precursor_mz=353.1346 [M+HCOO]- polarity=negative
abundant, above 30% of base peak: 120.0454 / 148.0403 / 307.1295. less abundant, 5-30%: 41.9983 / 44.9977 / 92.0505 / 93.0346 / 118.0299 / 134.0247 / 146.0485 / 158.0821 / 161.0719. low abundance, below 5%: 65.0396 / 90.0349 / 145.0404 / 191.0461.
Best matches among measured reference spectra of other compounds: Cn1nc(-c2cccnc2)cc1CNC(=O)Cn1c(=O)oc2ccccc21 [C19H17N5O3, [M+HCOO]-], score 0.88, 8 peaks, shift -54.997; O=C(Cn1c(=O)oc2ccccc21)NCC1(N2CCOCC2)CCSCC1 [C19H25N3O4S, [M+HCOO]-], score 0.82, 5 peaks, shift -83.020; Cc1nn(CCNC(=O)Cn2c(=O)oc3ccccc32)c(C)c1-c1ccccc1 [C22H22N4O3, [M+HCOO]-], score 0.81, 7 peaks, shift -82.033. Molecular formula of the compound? C15H20N2O5. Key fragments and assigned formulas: 307.1295 C15H19N2O5-, 148.0403 C8H6NO2-, 120.0454 C7H6NO-. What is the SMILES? COCCC(C)(O)CNC(=O)Cn1c(=O)oc2ccccc21. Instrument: Orbitrap ID-X, MSn scans merged into one pseudo-MS2. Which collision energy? NCE 15/20/40/60 merged.
